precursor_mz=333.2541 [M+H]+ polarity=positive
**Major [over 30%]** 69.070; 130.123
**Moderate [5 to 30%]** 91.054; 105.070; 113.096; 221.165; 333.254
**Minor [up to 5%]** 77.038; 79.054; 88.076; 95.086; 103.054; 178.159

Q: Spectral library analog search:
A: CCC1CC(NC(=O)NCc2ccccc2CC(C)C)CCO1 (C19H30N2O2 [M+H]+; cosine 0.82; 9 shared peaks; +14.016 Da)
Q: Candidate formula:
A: C20H32N2O2
Q: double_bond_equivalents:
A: 6
Q: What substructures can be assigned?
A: urea, benzene ring
Q: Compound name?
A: 1-(3,3-dimethyl-1-phenylbutan-2-yl)-3-(2,6-dimethyloxan-4-yl)urea
Q: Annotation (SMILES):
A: C1(NC(=O)NC(Cc2ccccc2)C(C)(C)C)CC(C)OC(C)C1
Q: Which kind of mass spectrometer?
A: Bruker timsTOF Pro 2
Q: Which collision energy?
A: stepped 20/40/60 eV
Q: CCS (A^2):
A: 180.1
